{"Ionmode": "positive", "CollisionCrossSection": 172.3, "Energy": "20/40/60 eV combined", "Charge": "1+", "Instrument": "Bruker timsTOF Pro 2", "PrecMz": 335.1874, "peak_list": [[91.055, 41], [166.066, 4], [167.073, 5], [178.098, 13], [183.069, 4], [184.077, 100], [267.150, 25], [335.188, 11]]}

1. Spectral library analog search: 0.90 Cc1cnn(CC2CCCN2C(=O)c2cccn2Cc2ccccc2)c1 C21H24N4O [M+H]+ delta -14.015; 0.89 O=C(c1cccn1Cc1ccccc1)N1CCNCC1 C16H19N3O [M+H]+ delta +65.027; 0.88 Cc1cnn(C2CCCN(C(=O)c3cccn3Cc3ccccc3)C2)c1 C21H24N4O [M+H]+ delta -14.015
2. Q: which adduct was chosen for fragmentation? [M+H]+
3. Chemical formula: C20H22N4O
4. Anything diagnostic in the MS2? 91.055 = benzyl/tropylium
5. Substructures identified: amide; benzene ring; pyrrolidine; pyrazole
6. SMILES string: n1(CC2CCCN2C(=O)c2cccn2Cc2ccccc2)cccn1
